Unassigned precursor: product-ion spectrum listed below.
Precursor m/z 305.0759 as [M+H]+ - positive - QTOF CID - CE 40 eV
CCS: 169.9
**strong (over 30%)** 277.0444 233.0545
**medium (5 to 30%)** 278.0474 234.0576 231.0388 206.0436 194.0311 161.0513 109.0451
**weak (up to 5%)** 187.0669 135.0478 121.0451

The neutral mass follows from [M+H]+ as 305.0759 - 1.0073 = 304.0686 Da.
Candidate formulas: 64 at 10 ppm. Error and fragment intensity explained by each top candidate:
C15H13FN2O2S +1.5 ppm, 94%
C8H21N2O4PS2 +1.9 ppm, 89%
C12H12ClF3N4 -5.4 ppm, 89%
C10H8N8O4 +5.8 ppm, 93%
C8H16ClF2N4O2P +6.2 ppm, 94%
No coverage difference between C15H13FN2O2S and C8H16ClF2N4O2P was observed; formula = C15H13FN2O2S (+1.5 ppm, RDBE 10).
Formulas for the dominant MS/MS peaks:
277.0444 C13H10FN2O2S+, loss of ethylene (C2H4)
233.0545 C12H10FN2S+, loss of C3H4O2
231.0388 C12H8FN2S+, loss of C3H6O2 (methyl acetate or propionic acid)
109.0451 C7H6F+, loss of C8H8N2O2S; fluorobenzyl
Fragment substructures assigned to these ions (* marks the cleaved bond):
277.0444 *OC(=O)c1sc2nc(-c3ccc(F)cc3)cn2c1C
233.0545 *c1sc2nc(-c3ccc(F)cc3)cn2c1C
231.0388 *c1sc2nc(-c3ccc(F)cc3)cn2c1C
Verdict: CCOC(=O)c1sc2nc(-c3ccc(F)cc3)cn2c1C (formula C15H13FN2O2S).
